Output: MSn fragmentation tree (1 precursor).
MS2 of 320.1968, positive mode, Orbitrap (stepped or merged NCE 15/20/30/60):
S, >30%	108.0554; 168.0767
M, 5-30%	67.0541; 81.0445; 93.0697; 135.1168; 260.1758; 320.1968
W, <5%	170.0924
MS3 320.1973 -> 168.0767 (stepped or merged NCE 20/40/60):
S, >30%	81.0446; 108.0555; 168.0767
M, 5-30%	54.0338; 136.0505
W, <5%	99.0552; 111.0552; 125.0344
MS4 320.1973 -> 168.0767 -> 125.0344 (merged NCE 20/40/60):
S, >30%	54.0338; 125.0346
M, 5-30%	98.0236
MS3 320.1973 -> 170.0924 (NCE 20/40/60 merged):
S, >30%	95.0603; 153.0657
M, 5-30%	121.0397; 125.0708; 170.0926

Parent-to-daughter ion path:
C17H26N3O3+ -(C10H16O)-> C7H10N3O2+ -(C2H5N)-> C5H5N2O2+
ADDUCT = [M+H]+
FORMULA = C17H25N3O3
SMILES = COC(=O)C1c2cn[nH]c2CN1C(=O)CCC1CCCCCC1
